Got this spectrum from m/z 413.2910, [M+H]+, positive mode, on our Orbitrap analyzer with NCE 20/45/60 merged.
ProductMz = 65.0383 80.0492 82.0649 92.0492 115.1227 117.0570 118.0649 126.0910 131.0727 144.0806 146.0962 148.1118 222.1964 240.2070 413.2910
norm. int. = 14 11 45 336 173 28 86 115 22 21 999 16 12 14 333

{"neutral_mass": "412.2838", "formula": "C24H36N4O2", "fragments": "146.0962 C10H12N+; 126.0910 C7H12NO+; 118.0649 C8H8N+; 115.1227 C6H15N2+; 92.0492 C6H6N+", "smiles": "CCN1CCN(C(=O)CC2CCN(C(=O)C3(c4cccnc4)CCCC3)CC2)CC1"}
